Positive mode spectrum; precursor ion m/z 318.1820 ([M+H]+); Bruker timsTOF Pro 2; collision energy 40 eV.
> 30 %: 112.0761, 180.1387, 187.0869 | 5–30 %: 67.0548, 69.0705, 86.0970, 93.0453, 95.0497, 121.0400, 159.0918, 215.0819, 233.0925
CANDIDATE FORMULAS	C10H23N9OS (+0.3 ppm), C8H25FN7O3P (+2.1 ppm), C17H23N3O3 (+2.5 ppm), C11H25F2N3O5 (-4.7 ppm); 22 CHNOPSFCl formulas within 10 ppm
FORMULA	C17H23N3O3
NAME	6-{[(1S,3R)-3-(piperidine-1-carbonyl)cyclopentyl]amino}pyridine-2-carboxylic acid
SMILES	O=C(O)c1cccc(NC2CCC(C(=O)N3CCCCC3)C2)n1
